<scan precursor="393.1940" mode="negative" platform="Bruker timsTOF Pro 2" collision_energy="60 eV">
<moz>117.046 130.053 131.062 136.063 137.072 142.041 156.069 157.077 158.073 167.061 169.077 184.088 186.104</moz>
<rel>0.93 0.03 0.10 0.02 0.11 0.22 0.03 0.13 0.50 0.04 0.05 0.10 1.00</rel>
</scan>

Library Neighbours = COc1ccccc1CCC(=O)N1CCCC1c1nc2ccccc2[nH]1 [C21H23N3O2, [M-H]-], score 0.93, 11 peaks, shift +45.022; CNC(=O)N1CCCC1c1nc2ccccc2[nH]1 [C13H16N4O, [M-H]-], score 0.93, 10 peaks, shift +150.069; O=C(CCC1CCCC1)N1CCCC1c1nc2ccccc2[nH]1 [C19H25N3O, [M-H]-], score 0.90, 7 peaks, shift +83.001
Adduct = [M-H]-
Formula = C22H26N4O3
Rdbe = 12
Groups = ester; amide; benzene ring; pyrrolidine; imidazole
Smiles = Cc1[nH]c(C(=O)N2CCCC2c2nc3ccccc3[nH]2)c(C)c1C(=O)OC(C)C
Name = propan-2-yl 5-[2-(1H-1,3-benzodiazol-2-yl)pyrrolidine-1-carbonyl]-2,4-dimethyl-1H-pyrrole-3-carboxylate
